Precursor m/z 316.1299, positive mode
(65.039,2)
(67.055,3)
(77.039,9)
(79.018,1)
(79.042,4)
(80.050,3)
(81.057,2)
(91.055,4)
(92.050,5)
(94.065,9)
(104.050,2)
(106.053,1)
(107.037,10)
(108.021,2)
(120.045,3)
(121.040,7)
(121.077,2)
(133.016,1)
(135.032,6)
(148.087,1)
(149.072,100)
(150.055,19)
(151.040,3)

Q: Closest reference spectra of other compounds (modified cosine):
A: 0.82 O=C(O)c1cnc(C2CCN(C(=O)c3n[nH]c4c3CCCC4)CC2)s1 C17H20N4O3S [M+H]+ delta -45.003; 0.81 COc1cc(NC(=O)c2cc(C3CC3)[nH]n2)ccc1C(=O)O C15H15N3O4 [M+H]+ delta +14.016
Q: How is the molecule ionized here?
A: [M+H]+
Q: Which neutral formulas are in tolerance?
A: C9H17N9O2S (+0.1 ppm), C8H19ClFN7O3 (+1.4 ppm), C9H14F5N7 (-1.5 ppm), C16H17N3O4 (+2.3 ppm), C9H22N3O7P (+9.8 ppm); 44 CHNOPSFCl formulas within 10 ppm
Q: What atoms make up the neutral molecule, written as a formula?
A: C16H17N3O4
Q: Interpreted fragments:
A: 150.055 C8H8NO2+, 149.072 C8H9N2O+, 135.032 C7H5NO2+, 121.040 C6H5N2O+, 107.037 C6H5NO+, 94.065 C6H8N+, 92.050 C6H6N+, 77.039 C6H5+
Q: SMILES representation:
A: COc1cc(NC(=O)c2n[nH]c3c2CCCC3)ccc1C(=O)O
Q: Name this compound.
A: 2-methoxy-4-(4,5,6,7-tetrahydro-1H-indazole-3-amido)benzoic acid
Q: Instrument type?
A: Bruker timsTOF Pro 2
Q: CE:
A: 60 eV
Q: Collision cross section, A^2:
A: 178.4
